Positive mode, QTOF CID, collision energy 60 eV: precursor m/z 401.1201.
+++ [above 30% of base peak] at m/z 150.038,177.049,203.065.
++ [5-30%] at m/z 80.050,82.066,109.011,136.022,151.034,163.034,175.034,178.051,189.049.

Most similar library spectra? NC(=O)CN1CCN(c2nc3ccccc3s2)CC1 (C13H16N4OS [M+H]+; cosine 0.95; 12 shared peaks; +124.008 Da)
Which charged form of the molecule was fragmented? [M+H]+
Formula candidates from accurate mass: C20H21ClN4OS (+0.9 ppm), C14H22F2N2O7S (+3.1 ppm), C16H29ClO5S2 (-4.2 ppm); 193 CHNOPSFCl formulas within 10 ppm
Best-fit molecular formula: C20H21ClN4OS
What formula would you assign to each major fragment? 203.065 C11H11N2S+; 189.049 C10H9N2S+; 136.022 C7H6NS+; 82.066 C5H8N+; 80.050 C5H6N+
Neutral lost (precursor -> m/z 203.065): C9H11ClN2O
Structure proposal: c12ccccc1nc(N1CCN(CC(=O)Nc3c(C)cccc3Cl)CC1)s2
Title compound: 2-[4-(1,3-benzothiazol-2-yl)piperazin-1-yl]-N-(2-chloro-6-methylphenyl)acetamide
